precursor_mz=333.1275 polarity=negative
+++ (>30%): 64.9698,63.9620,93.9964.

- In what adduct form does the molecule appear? [M-H]-
- Which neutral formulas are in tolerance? C17H22N2O3S (-1.0 ppm), C13H26F3O2PS (+1.4 ppm), C9H24ClFN6O2S (-1.9 ppm), C17H25ClF2S (+4.3 ppm); 33 CHNOPSFCl formulas within 5 ppm
- Predicted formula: C17H22N2O3S
- Main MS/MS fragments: 93.9964 CH4NO2S-; 64.9698 HO2S-; 63.9620 O2S-
- Structure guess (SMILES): C1=Cc2ccc(C(=O)N3CCC(S(=O)(=O)NC)CC3)cc2CC1
- Instrument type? Orbitrap ID-X
- Energy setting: 60% (normalized)
